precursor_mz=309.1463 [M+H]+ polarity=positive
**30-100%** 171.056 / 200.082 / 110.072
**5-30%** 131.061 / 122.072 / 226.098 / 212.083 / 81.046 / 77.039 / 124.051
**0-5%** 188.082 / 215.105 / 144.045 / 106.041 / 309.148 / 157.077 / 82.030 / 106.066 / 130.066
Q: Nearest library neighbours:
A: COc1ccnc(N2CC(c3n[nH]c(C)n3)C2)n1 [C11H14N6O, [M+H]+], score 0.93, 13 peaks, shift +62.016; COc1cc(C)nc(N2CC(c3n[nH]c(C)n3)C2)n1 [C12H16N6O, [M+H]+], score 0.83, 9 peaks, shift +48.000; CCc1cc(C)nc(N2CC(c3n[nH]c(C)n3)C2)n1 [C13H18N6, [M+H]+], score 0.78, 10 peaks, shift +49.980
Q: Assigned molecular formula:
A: C16H16N6O
Q: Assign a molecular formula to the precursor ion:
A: C16H17N6O+
Q: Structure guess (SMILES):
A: Cc1nc(C2CN(c3nccc(Oc4ccccc4)n3)C2)n[nH]1
Q: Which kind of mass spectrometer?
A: Bruker timsTOF Pro 2
Q: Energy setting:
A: 40 eV
Q: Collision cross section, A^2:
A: 177.3
